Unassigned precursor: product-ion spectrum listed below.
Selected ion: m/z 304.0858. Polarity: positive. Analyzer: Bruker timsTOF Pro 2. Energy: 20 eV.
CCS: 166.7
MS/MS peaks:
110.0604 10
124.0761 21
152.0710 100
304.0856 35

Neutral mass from [M+H]+: 304.0858 - 1.0073 = 303.0785 Da.
Taking C15H14ClN3O2 from the 48 candidates at 10 ppm (+3.5 ppm error, RDBE 10).
Observed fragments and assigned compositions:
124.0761 C7H10NO+, loss of C8H5ClN2O
110.0604 C6H8NO+, loss of C9H7ClN2O
Bond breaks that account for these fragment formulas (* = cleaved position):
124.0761 *CCCc1ncc(C)o1
110.0604 *CCc1ncc(C)o1
The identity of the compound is Cc1cnc(CCCc2nc(-c3ccccc3Cl)no2)o1, formula C15H14ClN3O2.
